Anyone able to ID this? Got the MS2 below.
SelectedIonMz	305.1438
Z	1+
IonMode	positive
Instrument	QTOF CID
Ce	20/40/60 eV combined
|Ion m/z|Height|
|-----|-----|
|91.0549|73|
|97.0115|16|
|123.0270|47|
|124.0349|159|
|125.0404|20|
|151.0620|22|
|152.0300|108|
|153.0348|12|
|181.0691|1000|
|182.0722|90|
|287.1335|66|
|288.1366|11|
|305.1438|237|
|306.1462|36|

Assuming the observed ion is [M+H]+, M is 305.1438 - 1.0073 = 304.1365 Da.
With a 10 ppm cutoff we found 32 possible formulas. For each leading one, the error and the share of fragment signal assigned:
C12H21FN4O2S -1.3 ppm, 91%
C15H20N4OS +2.4 ppm, 96%
C14H24O5S +6.8 ppm, 90%
C8H17FN10S +7.5 ppm, 91%
Second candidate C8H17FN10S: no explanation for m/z 287.1335. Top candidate C15H20N4OS: C15H19N4S+.
Result: C15H20N4OS explains the most MS/MS signal at +2.4 ppm, RDBE 8.
Annotated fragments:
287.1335 C15H19N4S+, loss of water (H2O)
181.0691 C10H13OS+, loss of C5H8N4
124.0349 C7H8S+, loss of C8H13N4O
123.0270 C7H7S+, loss of C8H14N4O
These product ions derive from CCCc1sc(C(=O)NCc2nccc(N)n2)cc1CC, molecular formula C15H20N4OS.
